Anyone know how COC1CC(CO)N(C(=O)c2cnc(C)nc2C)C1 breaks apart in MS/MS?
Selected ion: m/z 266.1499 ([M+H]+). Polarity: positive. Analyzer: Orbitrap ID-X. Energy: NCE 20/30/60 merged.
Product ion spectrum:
266.1499 999 C13H20N3O3+
137.0705 126 C7H9N2O+
135.0549 508 C7H7N2O+
132.1015 869 C6H14NO2+
114.0909 132 C6H12NO+
107.0600 85 C6H7N2+
100.0753 93 C5H10NO+
94.0284 501 C5H4NO+
82.0647 147 C5H8N+
80.0491 111 C5H6N+
56.0492 174 C3H6N+
55.0540 157 C4H7+
